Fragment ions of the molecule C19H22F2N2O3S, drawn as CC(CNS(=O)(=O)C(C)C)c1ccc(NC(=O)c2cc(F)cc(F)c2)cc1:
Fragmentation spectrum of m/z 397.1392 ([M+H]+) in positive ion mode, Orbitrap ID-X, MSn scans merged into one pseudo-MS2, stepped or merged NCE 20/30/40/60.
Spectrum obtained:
# dominant
63.023 / 107.049 / 141.015 / 274.104
# intermediate
95.049 / 111.024 / 131.030 / 135.080 / 141.026 / 246.073
# minor
113.020 / 291.131
